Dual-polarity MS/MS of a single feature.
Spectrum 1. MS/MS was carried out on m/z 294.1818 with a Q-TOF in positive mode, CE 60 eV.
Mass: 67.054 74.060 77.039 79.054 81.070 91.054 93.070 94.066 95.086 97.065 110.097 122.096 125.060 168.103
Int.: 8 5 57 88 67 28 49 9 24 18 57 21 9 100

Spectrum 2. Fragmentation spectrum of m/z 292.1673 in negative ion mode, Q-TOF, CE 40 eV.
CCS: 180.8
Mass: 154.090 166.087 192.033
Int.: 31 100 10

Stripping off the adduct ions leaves 293.1745 from 294.1818 as [M+H]+; 293.1746 from 292.1673 as [M-H]-.
Q: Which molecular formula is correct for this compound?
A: C15H23N3O3
Q: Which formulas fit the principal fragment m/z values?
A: from the [M-H]- precursor, 166.087 C9H12NO2-
Q: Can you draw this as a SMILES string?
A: C(=O)(O)C12CCCC1CN(Cc1nc(CCCC)no1)C2
Q: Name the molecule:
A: (3aS,6aR)-2-[(3-butyl-1,2,4-oxadiazol-5-yl)methyl]-octahydrocyclopenta[c]pyrrole-3a-carboxylic acid
